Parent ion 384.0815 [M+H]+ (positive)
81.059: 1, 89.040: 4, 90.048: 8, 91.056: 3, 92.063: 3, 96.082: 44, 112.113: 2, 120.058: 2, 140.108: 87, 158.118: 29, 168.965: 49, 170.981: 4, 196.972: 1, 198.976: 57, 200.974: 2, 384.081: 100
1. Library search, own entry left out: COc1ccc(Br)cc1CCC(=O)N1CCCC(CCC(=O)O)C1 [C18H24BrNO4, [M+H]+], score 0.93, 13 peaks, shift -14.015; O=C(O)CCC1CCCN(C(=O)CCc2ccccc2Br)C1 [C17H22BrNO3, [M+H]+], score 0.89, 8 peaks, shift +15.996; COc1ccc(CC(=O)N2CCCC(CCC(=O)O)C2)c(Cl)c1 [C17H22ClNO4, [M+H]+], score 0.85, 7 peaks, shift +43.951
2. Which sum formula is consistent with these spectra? C17H22BrNO4
3. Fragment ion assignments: 198.976 C8H8BrO+, 170.981 C7H8Br+, 168.965 C7H6Br+, 158.118 C8H16NO2+, 140.108 C8H14NO+, 96.082 C6H10N+, 90.048 C7H6+, 89.040 C7H5+
4. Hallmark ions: 91.056 = benzyl/tropylium
5. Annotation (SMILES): C(CC(=O)O)C1CCCN(C(=O)Cc2cc(Br)ccc2OC)C1
6. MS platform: Bruker timsTOF Pro 2
7. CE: 20/40/60 eV combined
8. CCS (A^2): 178.6
